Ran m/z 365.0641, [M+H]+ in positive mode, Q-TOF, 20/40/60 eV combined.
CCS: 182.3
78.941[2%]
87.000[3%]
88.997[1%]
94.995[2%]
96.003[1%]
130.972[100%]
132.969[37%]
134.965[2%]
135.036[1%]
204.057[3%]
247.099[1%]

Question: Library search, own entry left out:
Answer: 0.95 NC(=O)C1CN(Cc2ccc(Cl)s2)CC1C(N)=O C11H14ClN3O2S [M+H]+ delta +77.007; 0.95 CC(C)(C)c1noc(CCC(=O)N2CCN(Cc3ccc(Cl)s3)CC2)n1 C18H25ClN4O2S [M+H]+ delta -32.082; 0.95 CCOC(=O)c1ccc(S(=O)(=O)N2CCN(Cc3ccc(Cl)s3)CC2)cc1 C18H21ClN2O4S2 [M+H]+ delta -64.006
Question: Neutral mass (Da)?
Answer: 364.0561
Question: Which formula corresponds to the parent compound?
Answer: C16H14ClFN4OS
Question: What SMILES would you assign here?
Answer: c1cc(-n2nc(C(=O)N(C)Cc3ccc(Cl)s3)nc2C)ccc1F
Question: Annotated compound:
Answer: N-[(5-chlorothiophen-2-yl)methyl]-1-(4-fluorophenyl)-N,5-dimethyl-1H-1,2,4-triazole-3-carboxamide
